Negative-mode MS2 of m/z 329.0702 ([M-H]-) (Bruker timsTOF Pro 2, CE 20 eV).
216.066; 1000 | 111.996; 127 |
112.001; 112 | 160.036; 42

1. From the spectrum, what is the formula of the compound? C17H15ClN2O3
2. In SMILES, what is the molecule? O=C(NC1CC1c1ccc2c(c1)OCCO2)c1ccncc1Cl
